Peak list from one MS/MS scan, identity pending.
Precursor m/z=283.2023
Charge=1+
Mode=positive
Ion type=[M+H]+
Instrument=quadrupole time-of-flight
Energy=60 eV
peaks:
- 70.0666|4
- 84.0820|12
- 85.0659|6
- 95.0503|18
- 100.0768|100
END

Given [M+H]+, one obtains M = 283.2023 - 1.0073 = 282.1950 Da.
Formula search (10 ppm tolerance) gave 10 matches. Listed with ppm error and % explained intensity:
C8H26N8OS 0.0 ppm, 87%
C12H27FN2O4 -1.6 ppm, 13%
C15H26N2O3 +2.4 ppm, 100%
C9H27N6O2P +6.1 ppm, 87%
C8H23FN8O2 +7.9 ppm, 100%
Tied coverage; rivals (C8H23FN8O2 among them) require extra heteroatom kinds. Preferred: C15H26N2O3, +2.4 ppm, RDBE 4.
What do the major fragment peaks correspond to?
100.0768 C5H10NO+, loss of C10H17NO2; methylene-morpholinium
95.0503 C6H7O+, loss of C9H20N2O2
85.0659 C5H9O+, loss of C10H18N2O2
84.0820 C5H10N+, loss of C10H17NO3
70.0666 C4H8N+, loss of C11H19NO3; pyrrolinium (proline/pyrrolidine immonium)
Cleaved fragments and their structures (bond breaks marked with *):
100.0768 *CN1CCOCC1
95.0503 *C(=O)C1(*)CCCC1
85.0659 *C1(O)CCCC1
84.0820 *CC1CCN(*)C1
This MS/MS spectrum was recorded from O=C(N1CCC(CN2CCOCC2)C1)C1(O)CCCC1, which has the formula C15H26N2O3.
